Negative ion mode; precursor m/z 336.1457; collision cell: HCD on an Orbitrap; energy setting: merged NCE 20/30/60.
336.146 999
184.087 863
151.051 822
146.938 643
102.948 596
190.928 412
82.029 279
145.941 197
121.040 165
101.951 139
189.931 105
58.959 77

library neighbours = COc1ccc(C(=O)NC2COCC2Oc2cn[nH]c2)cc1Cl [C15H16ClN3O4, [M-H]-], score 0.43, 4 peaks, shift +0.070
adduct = [M-H]-
formula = C18H19N5O2
precursor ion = C18H18N5O2-
rdbe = 12
smiles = Cc1oncc1C(=O)NCCn1nc(-c2ccccn2)cc1C1CC1
